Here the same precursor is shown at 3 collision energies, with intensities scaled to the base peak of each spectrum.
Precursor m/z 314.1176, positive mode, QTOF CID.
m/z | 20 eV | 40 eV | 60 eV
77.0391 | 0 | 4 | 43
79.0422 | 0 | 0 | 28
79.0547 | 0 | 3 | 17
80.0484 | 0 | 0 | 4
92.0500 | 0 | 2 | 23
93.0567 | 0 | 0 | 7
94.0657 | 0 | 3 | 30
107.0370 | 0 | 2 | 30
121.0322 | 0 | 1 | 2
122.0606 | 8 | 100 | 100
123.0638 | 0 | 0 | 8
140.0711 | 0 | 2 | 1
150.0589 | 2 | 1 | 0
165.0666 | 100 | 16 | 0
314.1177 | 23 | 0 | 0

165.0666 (C8H9N2O2+) rules the low-energy spectrum, and 122.0606 (C7H8NO+) rules the high-energy one.
Q: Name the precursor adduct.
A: [M+H]+
Q: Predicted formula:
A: C13H19N3O4S
Q: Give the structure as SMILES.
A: COc1cccc(CNC(=O)N2CCCS(=O)(=O)CC2)n1
